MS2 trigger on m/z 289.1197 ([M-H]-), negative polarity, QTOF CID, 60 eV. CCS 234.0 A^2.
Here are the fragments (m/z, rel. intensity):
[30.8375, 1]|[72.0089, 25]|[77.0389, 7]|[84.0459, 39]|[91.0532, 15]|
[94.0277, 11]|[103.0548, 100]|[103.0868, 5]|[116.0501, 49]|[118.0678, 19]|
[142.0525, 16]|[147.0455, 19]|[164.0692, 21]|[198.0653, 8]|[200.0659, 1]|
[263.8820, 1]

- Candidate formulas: C15H18N2O4 (+1.1 ppm), C18H17F3 (-4.3 ppm), C10H18F4N2O3 (+5.6 ppm); 28 CHNOPSFCl formulas within 10 ppm
- Neutral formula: C15H18N2O4
- Product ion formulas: 164.0692 C9H10NO2-; 116.0501 C8H6N-; 103.0548 C8H7-; 84.0459 C4H6NO-; 72.0089 C2H2NO2-
- Substructure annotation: carboxylic acid; amide; lactam; benzene ring
- Annotated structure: O=C(CN1CCCC1=O)NC(Cc1ccccc1)C(=O)O
